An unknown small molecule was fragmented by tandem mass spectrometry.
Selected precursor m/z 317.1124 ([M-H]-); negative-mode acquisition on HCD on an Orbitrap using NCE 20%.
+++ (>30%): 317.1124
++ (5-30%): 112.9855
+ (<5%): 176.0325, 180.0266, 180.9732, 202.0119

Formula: C14H17F3N2O3
Groups: alcohol, urea, benzene ring, piperidine, trifluoromethyl
Smiles: CC1(O)CCN(C(=O)Nc2ccc(OC(F)(F)F)cc2)CC1
